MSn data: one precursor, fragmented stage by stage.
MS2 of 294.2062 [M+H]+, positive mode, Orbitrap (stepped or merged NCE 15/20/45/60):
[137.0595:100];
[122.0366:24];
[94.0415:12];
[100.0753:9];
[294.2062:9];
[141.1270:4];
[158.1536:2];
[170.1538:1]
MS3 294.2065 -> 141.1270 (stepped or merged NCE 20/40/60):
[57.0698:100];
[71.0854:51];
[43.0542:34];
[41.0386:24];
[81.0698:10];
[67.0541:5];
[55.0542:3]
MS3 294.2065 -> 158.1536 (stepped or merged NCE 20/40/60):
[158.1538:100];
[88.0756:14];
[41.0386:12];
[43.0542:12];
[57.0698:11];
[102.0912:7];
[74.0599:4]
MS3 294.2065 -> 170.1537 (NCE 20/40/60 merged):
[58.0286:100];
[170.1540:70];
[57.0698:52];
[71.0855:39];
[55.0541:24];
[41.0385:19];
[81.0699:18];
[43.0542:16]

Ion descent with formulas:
C17H28NO3+ -(C8H11NO2)-> C9H17O+
C17H28NO3+ -(C8H8O2)-> C9H20NO+
C17H28NO3+ -(C7H8O2)-> C10H20NO+
formula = C17H27NO3
class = Benzenoids > Phenols > Methoxyphenols
smiles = CCCCCCCCC(=O)NCc1ccc(O)c(OC)c1
name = Nonivamide
